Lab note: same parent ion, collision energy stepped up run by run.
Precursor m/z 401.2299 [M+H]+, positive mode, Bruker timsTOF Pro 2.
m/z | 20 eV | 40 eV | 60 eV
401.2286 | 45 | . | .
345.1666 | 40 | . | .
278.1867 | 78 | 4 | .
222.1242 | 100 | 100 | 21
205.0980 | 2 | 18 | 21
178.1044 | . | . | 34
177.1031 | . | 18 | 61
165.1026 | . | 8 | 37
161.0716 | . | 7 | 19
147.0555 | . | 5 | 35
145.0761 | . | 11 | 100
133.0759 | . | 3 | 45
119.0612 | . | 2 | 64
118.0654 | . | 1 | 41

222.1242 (C11H16N3O2+) rules the low-energy spectrum, and 145.0761 (C9H9N2+) rules the high-energy one.
For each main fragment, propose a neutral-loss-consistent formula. 345.1666 C16H21N6O3+, 278.1867 C15H24N3O2+, 222.1242 C11H16N3O2+, 205.0980 C11H13N2O2+, 177.1031 C10H13N2O+, 165.1026 C9H13N2O+, 161.0716 C9H9N2O+, 147.0555 C8H7N2O+. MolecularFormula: C20H28N6O3. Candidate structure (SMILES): COCCn1cc(C2C(CNC(=O)c3ccnnc3)CC(=O)N2C(C)(C)C)cn1.
